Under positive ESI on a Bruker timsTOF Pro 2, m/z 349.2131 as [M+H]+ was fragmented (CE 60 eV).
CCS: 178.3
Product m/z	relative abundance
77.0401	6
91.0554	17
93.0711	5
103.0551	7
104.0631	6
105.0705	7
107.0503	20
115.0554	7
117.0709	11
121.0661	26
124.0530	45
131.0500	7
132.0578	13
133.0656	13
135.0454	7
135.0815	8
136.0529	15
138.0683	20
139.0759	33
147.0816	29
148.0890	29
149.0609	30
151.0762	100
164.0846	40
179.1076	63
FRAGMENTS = 179.1076 C11H15O2+; 164.0846 C10H12O2+; 124.0530 C7H8O2+
FORMULA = C19H28N2O4
RDBE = 7
GROUPS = amide, lactam, methoxy, benzene ring
SMILES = COc1ccc(C(C)(C)C(=O)NC2CCC(=O)NC2(C)C)cc1OC
